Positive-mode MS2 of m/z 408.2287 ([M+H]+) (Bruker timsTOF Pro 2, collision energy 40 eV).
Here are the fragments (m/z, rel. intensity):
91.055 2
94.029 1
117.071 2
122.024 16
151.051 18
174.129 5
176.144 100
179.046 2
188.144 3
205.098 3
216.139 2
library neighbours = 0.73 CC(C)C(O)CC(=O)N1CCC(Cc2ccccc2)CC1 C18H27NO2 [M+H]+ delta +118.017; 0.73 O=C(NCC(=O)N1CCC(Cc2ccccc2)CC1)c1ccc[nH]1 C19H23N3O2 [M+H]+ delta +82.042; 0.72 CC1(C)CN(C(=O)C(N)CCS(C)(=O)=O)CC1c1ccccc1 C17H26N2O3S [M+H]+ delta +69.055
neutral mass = 407.2209
formula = C24H29N3O3
fragments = 176.144 C12H18N+, 151.051 C7H7N2O2+, 122.024 C6H4NO2+
smiles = O=C(NCC(=O)N1CCC(Cc2ccccc2)CC1)c1ccnc(OC2CCC2)c1
